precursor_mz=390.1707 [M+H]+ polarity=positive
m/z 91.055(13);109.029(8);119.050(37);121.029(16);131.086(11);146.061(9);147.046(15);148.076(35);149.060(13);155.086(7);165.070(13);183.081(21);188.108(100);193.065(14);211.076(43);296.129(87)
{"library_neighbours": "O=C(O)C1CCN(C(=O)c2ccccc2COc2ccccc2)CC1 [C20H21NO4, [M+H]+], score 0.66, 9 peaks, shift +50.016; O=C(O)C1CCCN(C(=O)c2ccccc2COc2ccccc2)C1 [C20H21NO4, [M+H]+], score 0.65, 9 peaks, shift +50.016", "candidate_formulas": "C24H23NO4 (+1.8 ppm), C12H23F4N7OS (+3.4 ppm), C19H32ClNOS2 (+5.2 ppm), C15H26F3NO7 (-7.0 ppm); 96 CHNOPSFCl formulas within 10 ppm", "formula": "C24H23NO4", "fragments": "296.129 C18H18NO3+; 211.076 C14H11O2+; 188.108 C12H14NO+; 183.081 C13H11O+; 148.076 C9H10NO+; 147.046 C9H7O2+; 121.029 C7H5O2+; 119.050 C8H7O+", "diagnostic_ions": "91.055 = benzyl/tropylium", "smiles": "CN(CC1COc2ccccc2O1)C(=O)c1ccccc1COc1ccccc1", "instrument": "Bruker timsTOF Pro 2", "collision_energy": "40 eV", "ccs": "188.4"}
